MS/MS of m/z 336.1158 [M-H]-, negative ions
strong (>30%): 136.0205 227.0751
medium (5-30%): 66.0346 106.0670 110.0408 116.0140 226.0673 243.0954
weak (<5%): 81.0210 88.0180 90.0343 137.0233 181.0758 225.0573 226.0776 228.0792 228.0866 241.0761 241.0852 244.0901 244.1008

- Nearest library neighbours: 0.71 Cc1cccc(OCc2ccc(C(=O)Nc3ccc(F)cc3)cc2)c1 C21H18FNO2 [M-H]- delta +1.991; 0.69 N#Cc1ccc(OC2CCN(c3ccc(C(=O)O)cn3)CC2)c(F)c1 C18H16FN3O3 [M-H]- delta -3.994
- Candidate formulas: C12H21F5NO2P (+0.2 ppm), C19H16FN3O2 (+1.3 ppm), C14H25ClNO4P (+6.2 ppm); 58 CHNOPSFCl formulas within 10 ppm
- Proposed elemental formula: C19H16FN3O2
- Which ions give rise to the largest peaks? 227.0751 C14H10FNO-; 136.0205 C7H3FNO-; 116.0140 C7H2NO-
- What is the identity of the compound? N-({4-[(4-fluorophenyl)carbamoyl]phenyl}methyl)-1H-pyrrole-2-carboxamide
- Suggested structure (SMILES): O=C(Nc1ccc(F)cc1)c1ccc(CNC(=O)c2ccc[nH]2)cc1
- MS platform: Bruker timsTOF Pro 2
- CE: 60 eV
- Collision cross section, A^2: 191.2
